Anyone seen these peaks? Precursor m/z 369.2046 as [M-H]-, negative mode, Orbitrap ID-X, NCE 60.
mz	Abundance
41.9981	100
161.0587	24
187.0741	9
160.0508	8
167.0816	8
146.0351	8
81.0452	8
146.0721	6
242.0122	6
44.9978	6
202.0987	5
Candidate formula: C19H26N6O2
Indicative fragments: 41.9981 = cyanate
Detected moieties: amide, lactam, pyrazole
Structural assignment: Cc1nn(C)c(C)c1CC(=O)NC1CC(=O)N(C2CC2)C1c1ccnn1C
